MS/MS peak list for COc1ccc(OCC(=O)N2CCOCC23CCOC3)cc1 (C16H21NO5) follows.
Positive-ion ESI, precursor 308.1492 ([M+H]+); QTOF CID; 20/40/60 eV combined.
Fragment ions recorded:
[
[77.0396,4]
[82.0660,5]
[83.0499,5]
[98.0605,6]
[99.0682,9]
[110.0607,6]
[112.0761,11]
[113.0839,11]
[126.0920,4]
[128.0711,5]
[137.0603,9]
[140.0711,19]
[144.1023,4]
[154.0869,21]
[185.1053,35]
[308.1500,100]
]
Collision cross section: 169.0
